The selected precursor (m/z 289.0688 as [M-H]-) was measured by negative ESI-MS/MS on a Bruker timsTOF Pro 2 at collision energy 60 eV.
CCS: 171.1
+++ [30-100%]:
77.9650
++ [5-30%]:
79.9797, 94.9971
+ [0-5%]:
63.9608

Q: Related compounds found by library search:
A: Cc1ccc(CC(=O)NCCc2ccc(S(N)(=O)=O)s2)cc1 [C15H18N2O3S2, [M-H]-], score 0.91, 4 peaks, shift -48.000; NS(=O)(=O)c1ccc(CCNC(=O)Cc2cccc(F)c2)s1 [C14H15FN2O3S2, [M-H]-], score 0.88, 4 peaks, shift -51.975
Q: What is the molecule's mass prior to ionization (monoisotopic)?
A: 290.0759
Q: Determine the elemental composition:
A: C11H18N2O3S2
Q: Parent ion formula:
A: C11H17N2O3S2-
Q: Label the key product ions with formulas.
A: 94.9971 C5H3S-, 79.9797 H2NO2S-, 77.9650 NO2S-, 63.9608 O2S-
Q: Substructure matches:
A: amide; sulfonamide; thiophene
Q: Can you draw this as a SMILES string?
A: CC(C)CC(=O)NCCc1ccc(S(N)(=O)=O)s1
